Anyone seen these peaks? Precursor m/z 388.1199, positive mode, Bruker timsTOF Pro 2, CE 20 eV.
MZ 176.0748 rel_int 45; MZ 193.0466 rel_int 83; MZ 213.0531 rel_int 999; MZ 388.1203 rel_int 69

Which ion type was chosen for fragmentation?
[M+H]+
What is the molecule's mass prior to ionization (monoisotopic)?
387.1116
Formulas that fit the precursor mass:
C18H20F3NO3S (+2.6 ppm), C13H21N7O3S2 (-5.4 ppm), C10H22ClN7O5S (+8.9 ppm); 129 CHNOPSFCl formulas within 10 ppm
Which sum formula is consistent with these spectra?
C18H20F3NO3S
What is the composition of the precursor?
C18H21F3NO3S+
SMILES:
O=C(C1CC1c1ccccc1C(F)(F)F)N(C1CC1)C1CCS(=O)(=O)C1
